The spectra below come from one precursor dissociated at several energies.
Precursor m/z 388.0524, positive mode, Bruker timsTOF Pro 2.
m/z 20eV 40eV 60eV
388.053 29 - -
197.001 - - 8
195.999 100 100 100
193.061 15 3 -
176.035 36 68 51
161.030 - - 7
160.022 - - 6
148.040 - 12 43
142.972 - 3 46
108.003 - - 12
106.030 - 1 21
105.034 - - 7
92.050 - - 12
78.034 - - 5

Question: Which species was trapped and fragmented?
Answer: [M+H]+
Question: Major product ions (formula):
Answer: 195.999 C9H7ClNS+; 193.061 C9H9N2O3+; 176.035 C9H6NO3+; 148.040 C8H6NO2+; 106.030 C6H4NO+; 92.050 C6H6N+
Question: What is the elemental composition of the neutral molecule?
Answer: C18H14ClN3O3S
Question: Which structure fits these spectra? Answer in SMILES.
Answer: O=C1COc2ccc(C(=O)NCCc3nc4cc(Cl)ccc4s3)cc2N1
